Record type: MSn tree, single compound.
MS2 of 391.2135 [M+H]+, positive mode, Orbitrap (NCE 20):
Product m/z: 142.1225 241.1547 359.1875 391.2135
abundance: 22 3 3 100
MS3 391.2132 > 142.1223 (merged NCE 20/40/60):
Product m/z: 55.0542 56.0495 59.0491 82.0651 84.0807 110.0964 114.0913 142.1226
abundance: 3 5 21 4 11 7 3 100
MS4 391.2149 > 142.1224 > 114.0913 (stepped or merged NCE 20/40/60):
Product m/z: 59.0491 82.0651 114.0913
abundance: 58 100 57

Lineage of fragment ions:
C20H28FN4O3+ -(C12H12FN3O2)-> C8H16NO+ -(C2H4)-> C6H12NO+
{"formula": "C20H27FN4O3", "smiles": "COCCN1CCCC1CNC(=O)CCc1nc(-c2ccc(C)c(F)c2)no1"}
